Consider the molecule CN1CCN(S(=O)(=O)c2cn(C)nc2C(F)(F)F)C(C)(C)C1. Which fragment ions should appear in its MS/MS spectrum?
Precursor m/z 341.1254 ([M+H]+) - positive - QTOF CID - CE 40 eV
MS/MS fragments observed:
major, above 30% of base peak: 212.995. moderate, 5-30%: 341.127,256.037,236.031,216.024,190.009,98.097,86.098. minor, below 5%: 170.003,146.029,112.113.
CCS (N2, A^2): 167.9
